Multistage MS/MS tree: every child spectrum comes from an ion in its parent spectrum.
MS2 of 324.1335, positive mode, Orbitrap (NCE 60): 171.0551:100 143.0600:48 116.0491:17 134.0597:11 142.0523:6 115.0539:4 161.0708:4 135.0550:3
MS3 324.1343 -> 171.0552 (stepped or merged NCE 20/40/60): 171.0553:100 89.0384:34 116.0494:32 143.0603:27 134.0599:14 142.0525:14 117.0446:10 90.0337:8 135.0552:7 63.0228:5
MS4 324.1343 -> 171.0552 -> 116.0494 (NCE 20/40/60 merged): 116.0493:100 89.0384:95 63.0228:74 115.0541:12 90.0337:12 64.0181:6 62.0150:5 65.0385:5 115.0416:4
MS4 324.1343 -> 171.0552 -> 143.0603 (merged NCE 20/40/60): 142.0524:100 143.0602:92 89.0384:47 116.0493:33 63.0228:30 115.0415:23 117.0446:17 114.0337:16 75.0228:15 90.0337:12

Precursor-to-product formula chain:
C18H18N3O3+ -(C8H11NO2)-> C10H7N2O+ -(C2HNO)-> C8H6N+
C18H18N3O3+ -(C8H11NO2)-> C10H7N2O+ -(CO)-> C9H7N2+
adduct: [M+H]+
formula: C18H17N3O3
smiles: COc1ccc(NC(=O)c2ccc(-n3cccn3)cc2)c(OC)c1
